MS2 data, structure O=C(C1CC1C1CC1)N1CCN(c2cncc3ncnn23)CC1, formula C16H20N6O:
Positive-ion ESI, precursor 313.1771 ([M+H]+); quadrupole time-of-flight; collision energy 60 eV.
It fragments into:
77.039 ... 53
79.055 ... 100
80.050 ... 17
81.070 ... 52
82.040 ... 32
109.052 ... 46
122.062 ... 67
136.077 ... 39
